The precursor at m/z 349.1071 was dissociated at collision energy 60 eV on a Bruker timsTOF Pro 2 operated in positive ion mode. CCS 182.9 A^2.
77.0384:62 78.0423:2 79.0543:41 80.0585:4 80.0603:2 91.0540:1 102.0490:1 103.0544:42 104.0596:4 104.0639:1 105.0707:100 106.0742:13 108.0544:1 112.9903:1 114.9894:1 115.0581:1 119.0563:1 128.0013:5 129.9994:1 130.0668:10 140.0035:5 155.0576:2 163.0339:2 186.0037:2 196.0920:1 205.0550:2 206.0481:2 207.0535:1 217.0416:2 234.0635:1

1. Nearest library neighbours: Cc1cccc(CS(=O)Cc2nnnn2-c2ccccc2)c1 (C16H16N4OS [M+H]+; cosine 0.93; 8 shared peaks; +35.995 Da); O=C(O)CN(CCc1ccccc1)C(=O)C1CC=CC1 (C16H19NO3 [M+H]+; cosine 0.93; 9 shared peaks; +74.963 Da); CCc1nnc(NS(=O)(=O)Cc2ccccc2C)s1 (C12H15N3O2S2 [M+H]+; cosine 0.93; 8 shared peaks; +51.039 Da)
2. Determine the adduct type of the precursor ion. [M+H]+
3. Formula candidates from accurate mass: C16H17ClN4O3 (+2.6 ppm), C15H25O3PS2 (+4.5 ppm), C12H23Cl2FN2O4 (-5.9 ppm); 108 CHNOPSFCl formulas within 10 ppm
4. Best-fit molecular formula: C16H17ClN4O3
5. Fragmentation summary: 140.0035 C5H3ClN3+, 128.0013 C4H3ClN3+, 105.0707 C8H9+, 103.0544 C8H7+, 79.0543 C6H7+, 77.0384 C6H5+
6. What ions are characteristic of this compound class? 77.0384 = phenyl
7. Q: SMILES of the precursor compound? O=C(O)CCNC(=O)c1nc(NCCc2ccccc2)ncc1Cl
